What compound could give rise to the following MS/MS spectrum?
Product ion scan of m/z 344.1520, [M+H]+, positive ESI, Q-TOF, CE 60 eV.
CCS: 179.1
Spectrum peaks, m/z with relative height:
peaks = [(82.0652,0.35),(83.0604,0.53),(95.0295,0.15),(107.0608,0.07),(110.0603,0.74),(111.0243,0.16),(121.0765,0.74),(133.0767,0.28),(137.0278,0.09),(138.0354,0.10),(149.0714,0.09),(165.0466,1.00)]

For [M+H]+ the neutral molecule weighs 344.1520 - 1.0073 = 343.1447.
Searched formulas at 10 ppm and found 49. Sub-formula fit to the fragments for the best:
C17H18FN5O2 +0.8 ppm, 100%
C14H19F2N5O3 -2.5 ppm, 100%
C15H23FN3O3P -4.0 ppm, 100%
C16H23ClFN3O2 -4.5 ppm, 100%
Fragment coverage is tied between C17H18FN5O2 and C14H19F2N5O3; the assignment is C17H18FN5O2 (+0.8 ppm, RDBE 11).
Given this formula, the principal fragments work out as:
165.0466 C8H6FN2O+, loss of C9H13N3O
149.0714 C8H9N2O+, loss of C9H10FN3O
138.0354 C7H5FNO+, loss of C10H14N4O
121.0765 C7H9N2+, loss of C10H10FN3O2
110.0603 C6H8NO+, loss of C11H11FN4O
107.0608 C6H7N2+, loss of C11H12FN3O2
83.0604 C4H7N2+, loss of C13H12FN3O2
82.0652 C5H8N+, loss of C12H11FN4O2
Candidate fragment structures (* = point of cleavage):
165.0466 *CNc1nc2cc(F)ccc2o1
138.0354 *c1nc2cc(F)ccc2o1
110.0603 *CC1CC(=O)N(C)C1*
83.0604 *c1nccn1C
What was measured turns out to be CN1C(=O)CC(CNc2nc3cc(F)ccc3o2)C1c1nccn1C, i.e. C17H18FN5O2.
